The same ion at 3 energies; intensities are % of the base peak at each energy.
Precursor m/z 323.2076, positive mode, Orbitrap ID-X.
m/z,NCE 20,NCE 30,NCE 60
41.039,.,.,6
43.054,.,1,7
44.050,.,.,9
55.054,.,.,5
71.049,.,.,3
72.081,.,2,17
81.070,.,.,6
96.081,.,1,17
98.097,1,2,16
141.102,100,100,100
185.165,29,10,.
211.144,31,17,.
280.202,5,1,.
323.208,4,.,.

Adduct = [M+H]+
Fragments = 211.144 C11H19N2O2+, 185.165 C10H21N2O+, 141.102 C7H13N2O+, 98.097 C6H12N+, 96.081 C6H10N+, 72.081 C4H10N+
Formula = C16H26N4O3
Smiles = Cc1noc(C)c1NC(=O)N1CCCC(CNC(=O)C(C)C)C1
